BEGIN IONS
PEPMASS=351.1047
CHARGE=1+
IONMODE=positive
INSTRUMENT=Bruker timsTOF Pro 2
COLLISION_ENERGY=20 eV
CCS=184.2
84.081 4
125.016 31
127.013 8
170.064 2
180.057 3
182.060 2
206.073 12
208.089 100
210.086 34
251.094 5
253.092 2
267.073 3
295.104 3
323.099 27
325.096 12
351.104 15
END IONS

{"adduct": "[M+H]+", "formula": "C16H19ClN4OS", "groups": "amide; tertiary amine; benzene ring; piperidine; aryl chloride", "name": "N-{1-[(4-chlorophenyl)methyl]piperidin-4-yl}-4-methyl-1,2,3-thiadiazole-5-carboxamide", "smiles": "c1(CN2CCC(NC(=O)c3snnc3C)CC2)ccc(Cl)cc1"}
